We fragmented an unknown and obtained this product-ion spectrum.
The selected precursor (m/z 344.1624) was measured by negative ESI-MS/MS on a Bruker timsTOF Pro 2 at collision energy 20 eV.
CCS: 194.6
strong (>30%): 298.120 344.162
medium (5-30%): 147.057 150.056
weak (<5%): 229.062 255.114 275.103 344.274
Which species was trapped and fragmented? [M-H]-. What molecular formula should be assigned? C18H23N3O4. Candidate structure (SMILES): CCOC(=O)Nc1cccc(NC(=O)C2CC(=O)N(C3CC3)C2)c1C.
